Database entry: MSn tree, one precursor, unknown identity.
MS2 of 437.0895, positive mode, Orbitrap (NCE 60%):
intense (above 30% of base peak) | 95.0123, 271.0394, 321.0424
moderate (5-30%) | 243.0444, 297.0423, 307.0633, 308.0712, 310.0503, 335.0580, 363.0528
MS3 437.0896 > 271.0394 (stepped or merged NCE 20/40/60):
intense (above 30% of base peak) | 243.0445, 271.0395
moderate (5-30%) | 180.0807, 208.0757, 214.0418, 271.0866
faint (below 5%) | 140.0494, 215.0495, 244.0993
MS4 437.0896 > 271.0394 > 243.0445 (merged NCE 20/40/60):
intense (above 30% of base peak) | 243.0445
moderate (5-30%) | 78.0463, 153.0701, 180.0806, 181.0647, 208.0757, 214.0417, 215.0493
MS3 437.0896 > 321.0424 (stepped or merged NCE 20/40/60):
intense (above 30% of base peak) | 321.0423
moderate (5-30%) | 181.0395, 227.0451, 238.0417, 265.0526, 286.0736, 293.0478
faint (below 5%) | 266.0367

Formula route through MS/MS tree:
C23H18ClN2O5+ -(C5H11ClN2O2)-> C18H7O3+ -(CO)-> C17H7O2+
C23H18ClN2O5+ -(C5H8O3)-> C18H10ClN2O2+
1. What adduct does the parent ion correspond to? [M+H]+
2. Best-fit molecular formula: C23H17ClN2O5
3. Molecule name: METHYL 2-{[2-(3-CHLOROPHENYL)-6-(FURAN-2-AMIDO)QUINOLIN-4-YL]OXY}ACETATE
4. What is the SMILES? COC(=O)COc1cc(-c2cccc(Cl)c2)nc2ccc(NC(=O)c3ccco3)cc12
